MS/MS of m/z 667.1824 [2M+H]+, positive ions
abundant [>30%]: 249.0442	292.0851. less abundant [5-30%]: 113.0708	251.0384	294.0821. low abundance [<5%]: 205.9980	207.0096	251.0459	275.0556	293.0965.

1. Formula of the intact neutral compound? C16H16ClN3O3
2. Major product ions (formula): 292.0851 C14H15ClN3O2+; 113.0708 C5H9N2O+
3. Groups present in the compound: amide, benzene ring, piperazine, aryl chloride
4. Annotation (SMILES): CC(=O)N1CCN(C(=O)c2cc(-c3cccc(Cl)c3)on2)CC1
5. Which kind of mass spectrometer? Bruker timsTOF Pro 2
6. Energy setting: 60 eV
7. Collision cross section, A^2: 253.2
